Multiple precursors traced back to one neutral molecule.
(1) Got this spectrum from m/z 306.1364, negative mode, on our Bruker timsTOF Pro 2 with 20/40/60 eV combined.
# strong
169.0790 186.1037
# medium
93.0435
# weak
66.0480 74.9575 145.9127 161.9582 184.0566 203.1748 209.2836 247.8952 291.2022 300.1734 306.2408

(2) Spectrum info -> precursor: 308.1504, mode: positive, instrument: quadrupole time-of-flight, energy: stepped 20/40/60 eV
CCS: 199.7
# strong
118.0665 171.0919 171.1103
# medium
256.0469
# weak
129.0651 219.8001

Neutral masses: 307.1437 from 306.1364 as [M-H]-, 307.1431 from 308.1504 as [M+H]+.
Formula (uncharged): C17H17N5O. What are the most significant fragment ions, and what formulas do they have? from the [M-H]- precursor, 186.1037 C11H12N3-, 169.0790 C11H9N2-. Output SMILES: CC(NC(=O)Nc1ccncc1)c1nc(-c2ccccc2)c[nH]1.
